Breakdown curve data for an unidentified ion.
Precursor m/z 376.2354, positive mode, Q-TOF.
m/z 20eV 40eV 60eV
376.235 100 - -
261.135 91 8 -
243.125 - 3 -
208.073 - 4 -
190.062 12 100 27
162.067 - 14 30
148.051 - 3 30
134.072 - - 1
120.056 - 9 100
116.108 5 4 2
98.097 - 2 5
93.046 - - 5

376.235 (C19H30N5O3+) is most intense at low collision energy but is overtaken by 120.056 (C6H6N3+) at high collision energy.
1. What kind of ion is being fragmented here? [M+H]+
2. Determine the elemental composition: C19H29N5O3
3. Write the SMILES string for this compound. Cc1oc(-c2cnn(C)c2)nc1C(=O)NCC(C)(C)N1CC(C)OC(C)C1
